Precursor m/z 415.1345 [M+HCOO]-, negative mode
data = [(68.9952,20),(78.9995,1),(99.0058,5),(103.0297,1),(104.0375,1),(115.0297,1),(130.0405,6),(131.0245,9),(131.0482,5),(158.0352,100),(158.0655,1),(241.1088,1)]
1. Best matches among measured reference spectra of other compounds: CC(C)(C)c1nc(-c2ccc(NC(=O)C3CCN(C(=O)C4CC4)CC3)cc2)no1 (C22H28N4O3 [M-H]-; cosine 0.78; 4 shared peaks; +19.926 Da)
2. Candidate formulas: C15H17F3N6O2 (-0.6 ppm), C20H20ClFN4 (+0.7 ppm), C20H22F4S (-4.2 ppm); 54 CHNOPSFCl formulas within 5 ppm
3. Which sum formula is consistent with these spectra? C15H17F3N6O2
4. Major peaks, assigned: 131.0245 C7H3N2O-, 130.0405 C7H4N3-, 99.0058 C2H2F3O-, 68.9952 CF3-
5. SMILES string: O=C(Nc1ccc(-n2cnnn2)cc1)N1CCCC(OCC(F)(F)F)C1
6. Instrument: Orbitrap ID-X
7. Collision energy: NCE 60%
